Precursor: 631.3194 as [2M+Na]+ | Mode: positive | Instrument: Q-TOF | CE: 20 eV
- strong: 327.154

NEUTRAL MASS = 304.1648
FORMULA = C14H20N6O2
FRAGMENTS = 327.154 C14H20N6NaO2+
